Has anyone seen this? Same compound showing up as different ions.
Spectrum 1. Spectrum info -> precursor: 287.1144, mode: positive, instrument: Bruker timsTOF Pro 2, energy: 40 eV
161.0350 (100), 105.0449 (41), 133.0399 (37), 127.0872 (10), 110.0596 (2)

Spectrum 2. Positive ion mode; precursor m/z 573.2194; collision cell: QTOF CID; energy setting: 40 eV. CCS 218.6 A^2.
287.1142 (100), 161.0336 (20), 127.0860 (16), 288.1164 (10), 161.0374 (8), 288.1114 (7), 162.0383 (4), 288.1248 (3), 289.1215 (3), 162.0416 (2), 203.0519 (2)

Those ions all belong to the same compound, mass 286.1071 from 287.1144 as [M+H]+; 286.1061 from 573.2194 as [2M+H]+.
FORMULA	C14H14N4O3
FRAGMENTS	from the [M+H]+ precursor, 133.0399 C7H5N2O+, 127.0872 C6H11N2O+, 105.0449 C6H5N2+
SMILES	O=c1[nH]c2cccc(-c3nc(C4CCCOC4)no3)c2[nH]1
